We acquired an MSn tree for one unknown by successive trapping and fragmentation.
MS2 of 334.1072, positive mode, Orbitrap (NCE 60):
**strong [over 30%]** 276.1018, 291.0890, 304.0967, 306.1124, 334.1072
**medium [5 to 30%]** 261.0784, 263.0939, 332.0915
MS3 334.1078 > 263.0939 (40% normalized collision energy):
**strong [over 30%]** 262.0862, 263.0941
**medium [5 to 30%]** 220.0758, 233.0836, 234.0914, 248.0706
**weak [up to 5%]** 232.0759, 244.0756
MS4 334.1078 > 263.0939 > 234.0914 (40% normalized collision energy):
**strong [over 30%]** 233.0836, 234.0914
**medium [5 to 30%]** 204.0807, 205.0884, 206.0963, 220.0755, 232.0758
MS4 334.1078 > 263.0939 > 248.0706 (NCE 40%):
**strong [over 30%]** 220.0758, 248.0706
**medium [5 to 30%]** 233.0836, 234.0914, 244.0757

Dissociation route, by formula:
C20H16NO4+ -(C3H3O2)-> C17H13NO2+ -(CHO)-> C16H12NO+
C20H16NO4+ -(C3H3O2)-> C17H13NO2+ -(CH3)-> C16H10NO2+
Adduct	[M]+
Formula	C20H16NO4+
Class	Alkaloids and derivatives / Protoberberine alkaloids and derivatives
Np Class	Alkaloids / Tyrosine alkaloids / Protoberberine alkaloids
Name	Corysamine
Smiles	Cc1c2[n+](cc3c4c(ccc13)OCO4)CCc1cc3c(cc1-2)OCO3
